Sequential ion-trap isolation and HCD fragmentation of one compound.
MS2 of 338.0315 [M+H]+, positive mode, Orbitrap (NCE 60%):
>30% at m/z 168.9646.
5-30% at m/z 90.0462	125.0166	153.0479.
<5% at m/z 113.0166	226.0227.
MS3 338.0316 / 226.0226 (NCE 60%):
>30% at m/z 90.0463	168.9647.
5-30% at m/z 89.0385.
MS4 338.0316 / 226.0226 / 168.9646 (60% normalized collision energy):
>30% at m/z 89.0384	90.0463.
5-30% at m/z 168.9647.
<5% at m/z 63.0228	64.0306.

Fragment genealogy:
C14H17BrN3S+, minus C4H4N2S gives C10H13BrN+, minus C3H7N gives C7H6Br+
formula	C14H16BrN3S
name	N-(4-bromobenzyl)-3-(pyrimidin-2-ylsulfanyl)propan-1-amine
smiles	Brc1ccc(CNCCCSc2ncccn2)cc1
